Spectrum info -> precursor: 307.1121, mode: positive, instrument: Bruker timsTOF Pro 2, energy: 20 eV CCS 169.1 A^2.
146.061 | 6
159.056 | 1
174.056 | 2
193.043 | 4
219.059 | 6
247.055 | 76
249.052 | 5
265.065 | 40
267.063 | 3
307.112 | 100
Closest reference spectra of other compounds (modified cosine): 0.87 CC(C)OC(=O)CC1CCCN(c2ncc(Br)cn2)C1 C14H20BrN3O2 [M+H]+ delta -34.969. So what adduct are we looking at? [M+H]+. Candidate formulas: C10H21F2O6P (+1.4 ppm), C15H18N2O3S (+3.3 ppm), C12H19F5OS (-9.3 ppm); 54 CHNOPSFCl formulas within 10 ppm. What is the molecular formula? C15H18N2O3S. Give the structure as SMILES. n1c(SC(C)C(=O)OCCC)n(C)c(=O)c2ccccc12.
